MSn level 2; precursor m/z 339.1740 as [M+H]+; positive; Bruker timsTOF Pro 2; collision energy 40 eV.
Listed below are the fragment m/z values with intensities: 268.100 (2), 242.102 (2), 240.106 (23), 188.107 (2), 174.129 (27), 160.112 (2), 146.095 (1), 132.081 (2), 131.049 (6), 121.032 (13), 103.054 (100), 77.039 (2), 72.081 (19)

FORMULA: C17H26N2O3S
RDBE: 6
GROUPS: amide, tertiary amine, benzene ring, pyrrolidine
SMILES: CC(C(=O)NCCCS(C)(=O)=O)(c1ccccc1)N1CCCC1
NAME: N-(3-methanesulfonylpropyl)-2-phenyl-2-(pyrrolidin-1-yl)propanamide
